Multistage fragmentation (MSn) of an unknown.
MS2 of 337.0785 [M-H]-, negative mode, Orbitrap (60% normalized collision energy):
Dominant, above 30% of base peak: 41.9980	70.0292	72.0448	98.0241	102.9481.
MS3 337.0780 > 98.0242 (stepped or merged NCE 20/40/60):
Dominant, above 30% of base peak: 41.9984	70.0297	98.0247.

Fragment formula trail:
C16H18ClN2O2S- -(C12H14ClNS)-> C4H4NO2-
Candidate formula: C16H19ClN2O2S
Report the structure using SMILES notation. CC(O)(CNC(=O)NCc1ccc(Cl)cc1)Cc1ccsc1
